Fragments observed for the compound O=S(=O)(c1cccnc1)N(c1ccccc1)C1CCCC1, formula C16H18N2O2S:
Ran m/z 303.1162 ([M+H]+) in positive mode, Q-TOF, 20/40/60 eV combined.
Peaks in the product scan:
<mz_values>160.1131 235.0548 93.0580 303.1166 79.0424 132.0817 118.0662 144.0122</mz_values>
<intensity_values>100 95 64 46 37 6 5 3</intensity_values>
<ion>"C11H14N+" "C11H11N2O2S+" "C6H7N+" "C16H19N2O2S+" "C5H5N+" "C9H10N+" "C8H8N+" "C5H6NO2S+"</ion>
CCS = 172.1
